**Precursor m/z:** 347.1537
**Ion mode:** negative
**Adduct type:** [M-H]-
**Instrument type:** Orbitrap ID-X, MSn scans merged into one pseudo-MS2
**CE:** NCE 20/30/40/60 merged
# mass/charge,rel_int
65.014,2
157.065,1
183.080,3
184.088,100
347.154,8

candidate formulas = C18H25N2O3P (+2.0 ppm), C17H24N4O2S (-2.9 ppm), C18H30Cl2O2 (-3.8 ppm), C14H26Cl2N6 (+4.0 ppm); 30 CHNOPSFCl formulas within 5 ppm
formula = C17H24N4O2S
precursor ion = C17H23N4O2S-
fragments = 184.088 C11H10N3-, 183.080 C11H9N3-
smiles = C1CC1c1cc(-c2ccccn2)nn1CCNS(=O)(=O)CCCC
